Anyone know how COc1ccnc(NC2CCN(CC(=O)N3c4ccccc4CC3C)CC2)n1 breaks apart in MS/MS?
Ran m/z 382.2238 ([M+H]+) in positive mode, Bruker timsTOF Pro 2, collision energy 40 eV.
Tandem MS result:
m=96.082 i=13; m=146.098 i=14; m=178.098 i=100; m=192.114 i=3; m=221.141 i=3
Collision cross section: 195.4
